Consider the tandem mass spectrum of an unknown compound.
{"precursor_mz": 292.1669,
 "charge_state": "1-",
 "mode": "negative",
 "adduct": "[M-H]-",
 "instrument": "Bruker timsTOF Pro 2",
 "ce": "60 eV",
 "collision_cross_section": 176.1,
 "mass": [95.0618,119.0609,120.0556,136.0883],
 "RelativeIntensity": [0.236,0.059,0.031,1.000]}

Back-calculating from [M-H]-, 292.1669 + 1.0073 yields a neutral mass of 293.1742 Da.
Taking C15H23N3O3 from the 14 candidates at 10 ppm (+0.8 ppm error, RDBE 6).
Peak-by-peak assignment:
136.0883 C7H10N3-, loss of C8H12O3
120.0556 C6H6N3-, loss of C9H16O3
119.0609 C7H7N2-, loss of C8H15NO3
Matched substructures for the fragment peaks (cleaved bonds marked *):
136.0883 *Nc1nc(C)nc(C)c1C
119.0609 *c1nc(C)nc(C)c1C
Candidate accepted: Cc1nc(C)c(C)c(NCC(C(=O)O)C2CCOCC2)n1, C15H23N3O3.
